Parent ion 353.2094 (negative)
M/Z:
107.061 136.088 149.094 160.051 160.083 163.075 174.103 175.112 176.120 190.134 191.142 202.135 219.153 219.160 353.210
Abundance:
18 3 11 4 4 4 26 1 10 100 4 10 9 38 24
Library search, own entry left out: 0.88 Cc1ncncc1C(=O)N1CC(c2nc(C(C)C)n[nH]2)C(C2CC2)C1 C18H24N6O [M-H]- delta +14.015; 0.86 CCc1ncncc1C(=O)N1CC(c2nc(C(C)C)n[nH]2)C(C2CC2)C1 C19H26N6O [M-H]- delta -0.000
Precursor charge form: [M-H]-
Top-ranked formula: C19H26N6O
In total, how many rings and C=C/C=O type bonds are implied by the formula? 10
Deduced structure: C1(c2nc(C(C)C)n[nH]2)CN(C(=O)c2cnc(C)nc2C)CC1C1CC1
Which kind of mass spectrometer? Bruker timsTOF Pro 2
Which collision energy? 40 eV
Collision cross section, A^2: 203.3
